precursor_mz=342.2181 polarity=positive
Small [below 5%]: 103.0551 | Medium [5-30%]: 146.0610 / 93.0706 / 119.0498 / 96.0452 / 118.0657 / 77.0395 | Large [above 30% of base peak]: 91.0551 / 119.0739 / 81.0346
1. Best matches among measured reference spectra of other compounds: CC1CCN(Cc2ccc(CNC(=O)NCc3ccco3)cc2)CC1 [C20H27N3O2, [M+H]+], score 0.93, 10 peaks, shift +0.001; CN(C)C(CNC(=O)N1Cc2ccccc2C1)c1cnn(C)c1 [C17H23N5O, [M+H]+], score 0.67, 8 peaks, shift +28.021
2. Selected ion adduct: [M+H]+
3. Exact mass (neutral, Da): 341.2103
4. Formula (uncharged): C20H27N3O2
5. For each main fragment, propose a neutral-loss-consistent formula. 146.0610 C9H8NO+, 119.0739 C8H9N+, 93.0706 C7H9+, 91.0551 C7H7+, 81.0346 C5H5O+
6. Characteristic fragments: 91.0551 = benzyl/tropylium, 77.0395 = phenyl
7. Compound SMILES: CC1CCCN(Cc2ccc(CNC(=O)NCc3ccco3)cc2)C1
8. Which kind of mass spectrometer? Bruker timsTOF Pro 2
9. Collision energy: 60 eV
10. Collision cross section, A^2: 190.4
